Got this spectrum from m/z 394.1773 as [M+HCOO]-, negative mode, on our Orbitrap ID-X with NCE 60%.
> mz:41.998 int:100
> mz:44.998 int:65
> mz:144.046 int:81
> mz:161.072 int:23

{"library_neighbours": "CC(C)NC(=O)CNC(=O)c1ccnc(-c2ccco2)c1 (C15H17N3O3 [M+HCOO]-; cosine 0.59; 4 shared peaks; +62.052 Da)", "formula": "C21H23N3O2", "smiles": "O=C1Cc2cc(CNC(=O)NC3CCCCc4ccccc43)ccc2N1"}
